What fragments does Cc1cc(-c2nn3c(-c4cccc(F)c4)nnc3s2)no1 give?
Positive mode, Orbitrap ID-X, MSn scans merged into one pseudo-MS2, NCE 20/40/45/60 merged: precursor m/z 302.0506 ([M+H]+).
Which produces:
<p m="302.0508" h="100"/> <p m="126.0005" h="49"/> <p m="43.0178" h="36"/> <p m="122.0398" h="26"/> <p m="75.0229" h="15"/> <p m="62.0182" h="12"/> <p m="123.0357" h="9"/> <p m="113.0396" h="6"/> <p m="94.0397" h="5"/> <p m="179.0073" h="4"/> <p m="121.0320" h="3"/> <p m="83.9900" h="3"/> <p m="74.0150" h="3"/> <p m="68.0241" h="2"/> <p m="95.0291" h="2"/> <p m="46.9948" h="2"/>
